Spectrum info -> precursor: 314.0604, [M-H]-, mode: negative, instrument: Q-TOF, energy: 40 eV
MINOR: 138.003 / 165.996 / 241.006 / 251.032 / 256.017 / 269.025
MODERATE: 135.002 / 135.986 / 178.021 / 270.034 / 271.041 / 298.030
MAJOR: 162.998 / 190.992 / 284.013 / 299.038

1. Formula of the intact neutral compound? C15H13N3O3S
2. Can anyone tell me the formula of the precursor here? C15H12N3O3S-
3. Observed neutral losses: CH3 (a methyl radical) to 299.038
4. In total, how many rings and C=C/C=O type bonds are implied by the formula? 11
5. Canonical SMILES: c1(NC(=O)c2ccc(OC)nc2)nc2c(OC)cccc2s1
